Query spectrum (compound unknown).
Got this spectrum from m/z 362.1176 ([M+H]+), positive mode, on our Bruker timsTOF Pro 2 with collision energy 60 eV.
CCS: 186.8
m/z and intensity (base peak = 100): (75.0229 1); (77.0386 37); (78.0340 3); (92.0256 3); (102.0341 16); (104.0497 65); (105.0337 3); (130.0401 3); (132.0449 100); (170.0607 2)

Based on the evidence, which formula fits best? C17H19N3O4S
Structure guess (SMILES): CCN(CC)S(=O)(=O)c1ccc(=O)n(Cc2nc3ccccc3o2)c1
Putative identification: 1-[(1,3-benzoxazol-2-yl)methyl]-N,N-diethyl-6-oxo-1,6-dihydropyridine-3-sulfonamide
